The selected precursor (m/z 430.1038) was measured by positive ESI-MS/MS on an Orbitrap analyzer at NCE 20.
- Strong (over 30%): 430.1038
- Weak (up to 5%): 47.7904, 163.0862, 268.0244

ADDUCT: [M+H]+
FORMULA: C18H18F3N3O4S
SMILES: Cc1nn(CCNS(=O)(=O)c2ccc(OC(F)(F)F)cc2)c(C)c1-c1ccco1
